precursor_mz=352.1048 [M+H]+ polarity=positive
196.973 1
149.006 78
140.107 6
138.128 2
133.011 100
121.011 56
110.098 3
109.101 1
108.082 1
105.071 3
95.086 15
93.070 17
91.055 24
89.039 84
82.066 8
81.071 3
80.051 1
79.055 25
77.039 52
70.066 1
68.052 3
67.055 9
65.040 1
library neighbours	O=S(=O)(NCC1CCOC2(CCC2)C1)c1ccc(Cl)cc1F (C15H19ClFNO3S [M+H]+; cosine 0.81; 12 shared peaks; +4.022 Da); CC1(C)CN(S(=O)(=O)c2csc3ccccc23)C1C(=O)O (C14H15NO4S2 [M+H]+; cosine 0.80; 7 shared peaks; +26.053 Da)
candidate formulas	C17H21NO3S2 (+3.5 ppm), C16H24Cl2FNS (-4.4 ppm), C12H25ClF2NO2PS (-7.1 ppm), C12H11F2N9O2 (-8.1 ppm); 91 CHNOPSFCl formulas within 10 ppm
formula	C17H21NO3S2
fragments	133.011 C8H5S+; 79.055 C6H7+; 77.039 C6H5+
diagnostic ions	77.039 = phenyl
smiles	O=S(=O)(NCC1CCOC2(CCC2)C1)c1csc2ccccc12
name	N-({5-oxaspiro[3.5]nonan-8-yl}methyl)-1-benzothiophene-3-sulfonamide
instrument	Bruker timsTOF Pro 2
collision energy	60 eV
ccs	173.1
